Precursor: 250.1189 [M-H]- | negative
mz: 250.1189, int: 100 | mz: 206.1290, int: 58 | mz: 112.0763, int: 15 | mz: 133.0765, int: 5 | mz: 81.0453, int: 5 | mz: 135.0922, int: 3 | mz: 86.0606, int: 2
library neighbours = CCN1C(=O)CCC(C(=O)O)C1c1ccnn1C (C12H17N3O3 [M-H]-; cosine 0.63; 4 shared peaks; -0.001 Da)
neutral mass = 251.1270
candidate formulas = C7H18ClN7O (+0.2 ppm), C10H19F2N3S (-2.4 ppm), C12H17N3O3 (-3.2 ppm), C12H20ClF2N (+3.8 ppm)
formula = C12H17N3O3
fragments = 206.1290 C11H16N3O-, 133.0765 C8H9N2-, 112.0763 C6H10NO-, 81.0453 C4H5N2-
smiles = C(C)N1C(=O)CCC(C(=O)O)C1c1cnn(C)c1
instrument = Orbitrap ID-X
collision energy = NCE 20
